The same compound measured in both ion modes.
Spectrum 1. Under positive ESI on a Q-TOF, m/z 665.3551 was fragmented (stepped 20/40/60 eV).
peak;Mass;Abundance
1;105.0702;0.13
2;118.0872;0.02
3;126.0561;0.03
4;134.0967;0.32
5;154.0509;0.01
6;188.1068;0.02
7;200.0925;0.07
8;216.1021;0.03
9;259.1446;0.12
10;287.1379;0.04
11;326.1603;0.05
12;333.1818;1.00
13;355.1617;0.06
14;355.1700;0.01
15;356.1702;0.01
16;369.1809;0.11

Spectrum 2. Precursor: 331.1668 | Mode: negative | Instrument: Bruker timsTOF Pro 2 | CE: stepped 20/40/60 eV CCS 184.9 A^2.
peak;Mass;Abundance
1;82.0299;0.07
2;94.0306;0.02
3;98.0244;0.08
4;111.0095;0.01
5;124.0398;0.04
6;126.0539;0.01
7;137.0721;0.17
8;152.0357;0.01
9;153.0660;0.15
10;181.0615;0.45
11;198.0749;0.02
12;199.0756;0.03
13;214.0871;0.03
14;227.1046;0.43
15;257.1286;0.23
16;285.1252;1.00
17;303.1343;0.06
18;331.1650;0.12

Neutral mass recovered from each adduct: 332.1739 from 665.3551 as [2M+H]+, 332.1741 from 331.1668 as [M-H]-.
Neutral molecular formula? C18H24N2O4
What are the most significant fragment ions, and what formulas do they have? from the [M-H]- precursor, 285.1252 C16H17N2O3-, 257.1286 C15H17N2O2-, 227.1046 C10H15N2O4-, 181.0615 C8H9N2O3-, 137.0721 C7H9N2O-
Give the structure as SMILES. CCOC(=O)C(C)NC(=O)C1CC(=O)N(CCc2ccccc2)C1
